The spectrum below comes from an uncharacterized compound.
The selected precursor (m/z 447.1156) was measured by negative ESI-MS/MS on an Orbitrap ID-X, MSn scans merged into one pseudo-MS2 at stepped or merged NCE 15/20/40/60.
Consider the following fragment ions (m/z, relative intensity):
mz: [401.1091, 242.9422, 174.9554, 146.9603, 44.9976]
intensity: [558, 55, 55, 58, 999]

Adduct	[M+HCOO]-
Neutral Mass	402.1169
Precursor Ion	C22H24ClN2O4S-
Formula	C21H23ClN2O2S
Rdbe	11
Groups	amide; thioether; benzene ring; piperidine; aryl chloride
Smiles	CSc1ccc(CNC(=O)C2CCCN(C(=O)c3ccccc3Cl)C2)cc1
Name	1-(2-CHLOROBENZOYL)-N-{[4-(METHYLSULFANYL)PHENYL]METHYL}PIPERIDINE-3-CARBOXAMIDE
